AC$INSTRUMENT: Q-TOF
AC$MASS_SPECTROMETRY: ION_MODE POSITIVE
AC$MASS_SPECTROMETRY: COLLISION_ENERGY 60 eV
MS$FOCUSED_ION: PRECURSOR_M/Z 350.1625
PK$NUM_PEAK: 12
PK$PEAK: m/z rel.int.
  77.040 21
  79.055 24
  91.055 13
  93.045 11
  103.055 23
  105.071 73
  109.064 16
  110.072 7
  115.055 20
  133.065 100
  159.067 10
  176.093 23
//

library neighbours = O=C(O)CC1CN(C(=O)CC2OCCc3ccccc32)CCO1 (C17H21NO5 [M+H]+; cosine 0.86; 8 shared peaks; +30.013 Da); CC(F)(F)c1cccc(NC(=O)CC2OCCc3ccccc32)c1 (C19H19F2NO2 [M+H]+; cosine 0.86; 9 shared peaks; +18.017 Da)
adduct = [M+H]+
formula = C19H19N5O2
smiles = Cc1ccc(-n2nccc2NC(=O)CC2OCCc3ccccc32)nn1
